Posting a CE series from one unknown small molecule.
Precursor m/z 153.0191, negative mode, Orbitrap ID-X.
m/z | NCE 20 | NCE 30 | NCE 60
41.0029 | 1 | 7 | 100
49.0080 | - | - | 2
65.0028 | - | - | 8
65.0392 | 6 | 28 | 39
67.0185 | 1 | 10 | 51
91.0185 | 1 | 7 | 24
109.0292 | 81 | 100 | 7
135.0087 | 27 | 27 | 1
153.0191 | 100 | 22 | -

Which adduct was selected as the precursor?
[M-H]-
Determine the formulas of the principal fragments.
135.0087 C7H3O3-; 109.0292 C6H5O2-; 91.0185 C6H3O-; 65.0392 C5H5-
Formula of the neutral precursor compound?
C7H6O4
So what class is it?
Benzene and substituted derivatives / Benzoic acids and derivatives
Compound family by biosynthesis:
Shikimates and Phenylpropanoids; Phenolic acids (C6-C1)
What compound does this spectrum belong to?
2,6-DIHYDROXYBENZOIC ACID
Annotation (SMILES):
O=C(O)c1c(O)cccc1O
